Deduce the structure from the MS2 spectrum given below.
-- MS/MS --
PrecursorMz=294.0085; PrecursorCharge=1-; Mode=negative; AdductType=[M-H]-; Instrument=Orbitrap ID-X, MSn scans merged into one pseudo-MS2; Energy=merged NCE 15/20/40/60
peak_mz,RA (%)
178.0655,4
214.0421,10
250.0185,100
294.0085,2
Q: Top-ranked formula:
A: C14H11Cl2NO2
Q: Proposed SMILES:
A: Clc1cccc(Cl)c1Nc1ccccc1CC(=O)O
Q: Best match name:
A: diclofenac
